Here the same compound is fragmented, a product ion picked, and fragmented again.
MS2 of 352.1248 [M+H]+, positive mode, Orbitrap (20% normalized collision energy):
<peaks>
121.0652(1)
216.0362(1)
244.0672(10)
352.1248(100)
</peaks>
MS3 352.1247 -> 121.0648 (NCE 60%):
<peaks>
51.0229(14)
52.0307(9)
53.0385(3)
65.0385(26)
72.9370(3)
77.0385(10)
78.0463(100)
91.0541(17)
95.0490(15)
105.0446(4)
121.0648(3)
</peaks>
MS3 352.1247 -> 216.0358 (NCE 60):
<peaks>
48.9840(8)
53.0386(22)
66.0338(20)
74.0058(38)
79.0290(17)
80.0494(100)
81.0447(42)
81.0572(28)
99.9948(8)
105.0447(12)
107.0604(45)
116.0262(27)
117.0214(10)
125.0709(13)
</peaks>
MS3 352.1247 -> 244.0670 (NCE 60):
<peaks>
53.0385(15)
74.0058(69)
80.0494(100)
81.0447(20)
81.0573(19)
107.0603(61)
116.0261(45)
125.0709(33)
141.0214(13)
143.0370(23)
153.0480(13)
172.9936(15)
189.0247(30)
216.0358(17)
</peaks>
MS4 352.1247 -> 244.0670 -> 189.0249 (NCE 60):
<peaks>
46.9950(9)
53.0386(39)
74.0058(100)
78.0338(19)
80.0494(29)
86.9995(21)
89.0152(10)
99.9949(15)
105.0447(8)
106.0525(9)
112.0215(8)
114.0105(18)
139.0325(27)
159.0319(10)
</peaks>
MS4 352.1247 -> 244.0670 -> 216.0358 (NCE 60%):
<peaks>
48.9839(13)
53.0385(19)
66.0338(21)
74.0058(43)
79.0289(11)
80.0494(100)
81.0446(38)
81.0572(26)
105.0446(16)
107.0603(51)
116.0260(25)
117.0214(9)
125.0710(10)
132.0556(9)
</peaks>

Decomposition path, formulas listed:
C17H23ClN3OS+ -(C9H14ClN3S)-> C8H9O+
C17H23ClN3OS+ -(C9H12O)-> C8H11ClN3S+
C17H23ClN3OS+ -(C7H8O)-> C10H15ClN3S+ -(C3H5N)-> C7H10ClN2S+
C17H23ClN3OS+ -(C7H8O)-> C10H15ClN3S+ -(C2H4)-> C8H11ClN3S+
Question: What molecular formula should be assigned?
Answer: C17H22ClN3OS
Question: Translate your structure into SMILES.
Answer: CCN(CC)c1nc(SC)nc(Cl)c1Cc1ccc(OC)cc1
